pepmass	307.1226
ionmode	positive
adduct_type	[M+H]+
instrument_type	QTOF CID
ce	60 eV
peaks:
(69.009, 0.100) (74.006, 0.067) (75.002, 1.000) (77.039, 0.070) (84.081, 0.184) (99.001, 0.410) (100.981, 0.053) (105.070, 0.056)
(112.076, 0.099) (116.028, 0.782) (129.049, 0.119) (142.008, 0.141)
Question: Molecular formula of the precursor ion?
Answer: C14H19N4O2S+
Question: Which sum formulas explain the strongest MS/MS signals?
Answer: 142.008 C4H4N3OS+, 116.028 C3H6N3S+, 99.001 C3H3N2S+
Question: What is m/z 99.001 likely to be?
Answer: C3H3N2S+
Question: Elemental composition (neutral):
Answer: C14H18N4O2S
Question: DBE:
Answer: 8
Question: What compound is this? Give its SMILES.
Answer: Cc1nnc(NC(=O)NCCOc2c(C)cccc2C)s1
